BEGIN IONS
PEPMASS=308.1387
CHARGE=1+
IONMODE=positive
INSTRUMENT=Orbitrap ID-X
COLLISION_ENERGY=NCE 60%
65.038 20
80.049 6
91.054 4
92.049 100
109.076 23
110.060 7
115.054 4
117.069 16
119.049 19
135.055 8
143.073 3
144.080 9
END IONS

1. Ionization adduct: [M+H]+
2. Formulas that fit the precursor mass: C15H21ClF3N (-0.1 ppm), C18H17N3O2 (-2.1 ppm), C9H19FN7O2P (-2.5 ppm), C12H22ClF4NO (-3.8 ppm), C11H22FN5S2 (+4.4 ppm); 14 CHNOPSFCl formulas within 5 ppm
3. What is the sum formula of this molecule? C18H17N3O2
4. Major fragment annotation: 144.080 C10H10N+; 109.076 C6H9N2+; 92.049 C6H6N+
5. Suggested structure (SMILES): c1ccc(CNC(=O)Cc2cc(-c3ccc(C)cc3)on2)cn1
